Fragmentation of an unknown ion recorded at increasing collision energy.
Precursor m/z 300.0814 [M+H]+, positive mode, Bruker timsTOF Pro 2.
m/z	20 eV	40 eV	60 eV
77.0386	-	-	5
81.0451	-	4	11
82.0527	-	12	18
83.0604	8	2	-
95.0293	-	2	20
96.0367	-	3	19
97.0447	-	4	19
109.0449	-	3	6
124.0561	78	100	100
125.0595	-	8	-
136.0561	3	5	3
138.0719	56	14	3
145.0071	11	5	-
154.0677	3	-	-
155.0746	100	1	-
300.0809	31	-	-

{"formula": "C12H14FN3O3S", "smiles": "Cn1cc(S(=O)(=O)N(CCO)c2cccc(F)c2)cn1"}
